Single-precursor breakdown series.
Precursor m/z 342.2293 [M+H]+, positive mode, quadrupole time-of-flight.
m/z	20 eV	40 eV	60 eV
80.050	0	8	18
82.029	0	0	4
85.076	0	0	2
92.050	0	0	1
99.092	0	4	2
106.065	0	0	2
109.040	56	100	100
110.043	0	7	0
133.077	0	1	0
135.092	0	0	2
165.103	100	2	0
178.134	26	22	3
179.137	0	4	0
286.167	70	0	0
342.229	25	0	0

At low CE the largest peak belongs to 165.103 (C9H13N2O+); by high CE, 109.040 (C5H5N2O+) is largest.
{"fragments": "286.167 C15H20N5O+, 178.134 C10H16N3+, 165.103 C9H13N2O+, 109.040 C5H5N2O+, 80.050 C5H6N+", "formula": "C19H27N5O", "smiles": "C1CN(Cc2ccncc2)CCN1C(=O)c1cnn(C(C)(C)C)c1C", "name": "1-(1-tert-butyl-5-methyl-1H-pyrazole-4-carbonyl)-4-[(pyridin-4-yl)methyl]piperazine"}
